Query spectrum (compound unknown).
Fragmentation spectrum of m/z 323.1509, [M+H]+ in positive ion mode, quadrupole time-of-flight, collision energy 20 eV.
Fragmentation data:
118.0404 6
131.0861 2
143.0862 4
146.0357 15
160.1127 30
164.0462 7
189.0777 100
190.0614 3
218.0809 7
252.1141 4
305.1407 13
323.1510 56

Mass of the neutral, [M+H]+ basis: 323.1509 - 1.0073 = 322.1436 Da
Only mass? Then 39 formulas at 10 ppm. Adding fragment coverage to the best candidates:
C15H19FN4O3 -1.5 ppm, 91%
C18H18N4O2 +2.0 ppm, 100%
C15H22N4O2S -8.5 ppm, 91%
Chosen: C18H18N4O2. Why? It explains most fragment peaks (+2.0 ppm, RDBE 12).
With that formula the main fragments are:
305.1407 C18H17N4O+, loss of water (H2O)
218.0809 C10H10N4O2+, loss of C8H9
189.0777 C9H9N4O+, loss of C9H10O
160.1127 C11H14N+, loss of C7H5N3O2
146.0357 C7H4N3O+, loss of C11H15NO
143.0862 C11H11+, loss of C7H8N4O2
118.0404 C6H4N3+, loss of C12H15NO2
Substructures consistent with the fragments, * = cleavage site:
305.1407 *CCN(CC(*)c1ccccc1C)C(=O)c1ccc2nc[nH]c2n1
218.0809 *CN(CCO*)C(=O)c1ccc2nc[nH]c2n1
146.0357 *C(=O)c1ccc2nc[nH]c2n1
118.0404 *c1ccc2nc[nH]c2n1
These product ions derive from Cc1ccccc1C1CN(C(=O)c2ccc3nc[nH]c3n2)CCO1, molecular formula C18H18N4O2.
